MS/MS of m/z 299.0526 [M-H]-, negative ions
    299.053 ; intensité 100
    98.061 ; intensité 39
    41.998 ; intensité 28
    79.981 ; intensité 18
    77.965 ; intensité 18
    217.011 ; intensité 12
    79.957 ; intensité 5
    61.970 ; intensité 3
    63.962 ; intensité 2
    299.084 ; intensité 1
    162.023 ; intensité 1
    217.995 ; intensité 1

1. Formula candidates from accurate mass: C12H16N2O3S2 (-1.2 ppm), C12H13F5OS (-2.8 ppm), C20H9FO2 (+4.1 ppm); 31 CHNOPSFCl formulas within 5 ppm
2. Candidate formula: C12H16N2O3S2
3. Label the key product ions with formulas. 98.061 C5H8NO-, 79.981 H2NO2S-, 41.998 CNO-
4. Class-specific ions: 41.998 = cyanate
5. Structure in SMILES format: N1(S(=O)(=O)NC(=O)CC2CC2)CCc2sccc2C1
6. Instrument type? Orbitrap ID-X
7. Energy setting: merged NCE 20/45/60
